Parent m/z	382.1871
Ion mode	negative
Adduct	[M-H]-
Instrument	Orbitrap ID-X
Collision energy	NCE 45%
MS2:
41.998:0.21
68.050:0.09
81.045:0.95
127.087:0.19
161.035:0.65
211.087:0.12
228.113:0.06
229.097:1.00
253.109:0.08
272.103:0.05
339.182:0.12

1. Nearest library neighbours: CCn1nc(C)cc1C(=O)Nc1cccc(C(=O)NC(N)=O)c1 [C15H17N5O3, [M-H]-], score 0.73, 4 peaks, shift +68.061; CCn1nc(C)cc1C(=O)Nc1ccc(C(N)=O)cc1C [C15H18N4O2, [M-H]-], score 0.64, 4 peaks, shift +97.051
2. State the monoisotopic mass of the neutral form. 383.1957
3. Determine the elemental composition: C20H25N5O3
4. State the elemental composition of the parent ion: C20H24N5O3-
5. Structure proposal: CCn1nc(C)cc1C(=O)Nc1ccccc1C(=O)N1CCC(C(N)=O)CC1
